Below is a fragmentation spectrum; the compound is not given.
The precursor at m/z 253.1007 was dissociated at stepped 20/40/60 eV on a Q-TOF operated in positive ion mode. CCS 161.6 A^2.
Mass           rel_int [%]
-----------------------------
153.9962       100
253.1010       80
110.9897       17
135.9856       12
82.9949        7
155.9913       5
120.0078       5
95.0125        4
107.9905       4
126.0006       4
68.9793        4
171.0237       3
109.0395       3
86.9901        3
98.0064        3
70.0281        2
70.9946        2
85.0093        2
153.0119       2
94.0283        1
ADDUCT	[M+H-CH3OH]+
NEUTRAL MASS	284.1195
PRECURSOR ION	C12H17N2O2S+
FRAGMENTS	153.9962 C6H4NO2S+; 135.9856 C6H2NOS+; 110.9897 C5H3OS+; 95.0125 C5H3O2+; 82.9949 C4H3S+
FORMULA	C13H20N2O3S
SMILES	CCCCC(COC)NC(=O)c1cc(C(N)=O)cs1
